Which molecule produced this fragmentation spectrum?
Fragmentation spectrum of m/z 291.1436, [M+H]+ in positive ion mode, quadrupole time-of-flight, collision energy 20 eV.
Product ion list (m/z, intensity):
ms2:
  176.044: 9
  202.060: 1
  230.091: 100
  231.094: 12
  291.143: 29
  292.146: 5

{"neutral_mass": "290.1354", "precursor_ion": "C12H18F3N4O+", "fragments": "230.091 C10H11F3N3+; 176.044 C6H5F3N3+", "formula": "C12H17F3N4O", "rdbe": "5", "groups": "alcohol; secondary amine; piperidine; pyrimidine; trifluoromethyl", "name": "2-({1-[4-(trifluoromethyl)pyrimidin-2-yl]piperidin-4-yl}amino)ethan-1-ol", "smiles": "OCCNC1CCN(c2nccc(C(F)(F)F)n2)CC1"}
